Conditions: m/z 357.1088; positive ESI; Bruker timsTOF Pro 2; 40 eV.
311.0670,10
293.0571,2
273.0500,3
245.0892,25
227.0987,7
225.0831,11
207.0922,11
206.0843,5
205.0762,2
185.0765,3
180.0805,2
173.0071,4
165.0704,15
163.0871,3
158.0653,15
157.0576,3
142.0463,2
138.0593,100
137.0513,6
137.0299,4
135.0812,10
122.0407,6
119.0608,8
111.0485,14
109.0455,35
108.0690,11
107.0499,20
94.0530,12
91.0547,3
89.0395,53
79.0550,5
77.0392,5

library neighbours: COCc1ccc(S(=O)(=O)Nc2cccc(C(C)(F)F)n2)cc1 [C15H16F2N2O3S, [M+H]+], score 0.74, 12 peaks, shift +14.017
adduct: [M+H]+
candidate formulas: C16H18F2N2O3S (+2.5 ppm), C18H19ClF2O3 (+6.9 ppm), C12H22Cl2F4N2O (-8.4 ppm), C15H26ClFO2S2 (-8.9 ppm); 110 CHNOPSFCl formulas within 10 ppm
formula: C16H18F2N2O3S
fragments: 311.0670 C14H13F2N2O2S+, 119.0608 C7H7N2+, 94.0530 C5H6N2+
smiles: CCOCc1cccc(S(=O)(=O)Nc2cccc(C(C)(F)F)n2)c1
